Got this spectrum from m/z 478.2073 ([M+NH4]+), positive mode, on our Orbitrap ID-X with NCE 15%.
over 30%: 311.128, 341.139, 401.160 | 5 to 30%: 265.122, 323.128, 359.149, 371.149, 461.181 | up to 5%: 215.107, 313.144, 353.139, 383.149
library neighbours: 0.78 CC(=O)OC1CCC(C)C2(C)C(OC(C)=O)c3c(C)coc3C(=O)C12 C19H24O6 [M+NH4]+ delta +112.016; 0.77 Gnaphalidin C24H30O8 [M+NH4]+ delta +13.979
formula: C24H28O9
fragments: 401.160 C22H25O7+, 371.149 C21H23O6+, 359.149 C20H23O6+, 341.139 C20H21O5+, 311.128 C19H19O4+
class: Terpene lactones
np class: Terpenoids > Diterpenoids
groups: ester; lactone; ketone; furan; epoxide
name: Teucryeminone
smiles: CC(=O)OCC12C(=O)CC(C)C3(CC(c4ccoc4)OC3=O)C1CCC(OC(C)=O)C21CO1
